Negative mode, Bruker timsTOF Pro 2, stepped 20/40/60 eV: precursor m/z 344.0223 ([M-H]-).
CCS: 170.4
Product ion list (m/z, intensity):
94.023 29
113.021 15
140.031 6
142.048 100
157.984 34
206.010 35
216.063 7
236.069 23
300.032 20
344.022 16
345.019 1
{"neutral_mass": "345.0283", "fragments": "300.032 C13H9F3NO2S-; 206.010 C7H6F2NO2S-; 157.984 C6H3FO2S-; 142.048 C7H6F2N-; 140.031 C7H4F2N-; 113.021 C6H3F2-", "formula": "C14H10F3NO4S", "rdbe": "9", "smiles": "CN(c1ccc(F)c(F)c1)S(=O)(=O)c1cc(C(=O)O)ccc1F"}
